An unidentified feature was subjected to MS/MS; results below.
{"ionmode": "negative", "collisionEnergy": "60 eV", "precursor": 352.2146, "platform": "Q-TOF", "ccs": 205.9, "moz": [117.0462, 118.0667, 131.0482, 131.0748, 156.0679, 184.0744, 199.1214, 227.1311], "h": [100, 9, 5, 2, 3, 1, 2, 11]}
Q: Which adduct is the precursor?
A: [M-H]-
Q: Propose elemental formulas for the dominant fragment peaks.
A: 227.1311 C13H15N4-; 117.0462 C7H5N2-
Q: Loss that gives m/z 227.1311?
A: C7H11NO
Q: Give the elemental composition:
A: C20H27N5O
Q: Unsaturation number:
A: 10
Q: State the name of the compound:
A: 3-cyclohexyl-1-(4-{5H,6H,7H,8H,9H-[1,2,4]triazolo[4,3-a]azepin-3-yl}phenyl)urea
Q: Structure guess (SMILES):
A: O=C(Nc1ccc(-c2nnc3n2CCCCC3)cc1)NC1CCCCC1
